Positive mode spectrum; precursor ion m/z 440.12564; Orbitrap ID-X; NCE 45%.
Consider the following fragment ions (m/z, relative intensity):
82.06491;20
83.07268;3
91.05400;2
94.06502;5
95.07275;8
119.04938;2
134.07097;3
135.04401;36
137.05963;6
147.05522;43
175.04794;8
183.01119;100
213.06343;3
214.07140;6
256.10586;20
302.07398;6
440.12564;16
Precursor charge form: [M+H]+. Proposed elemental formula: C20H20F3N3O3S. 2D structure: O=S(=O)(c1ccc2c(c1)CCO2)N1CCC2CN(c3ccc(C(F)(F)F)cn3)CC21.
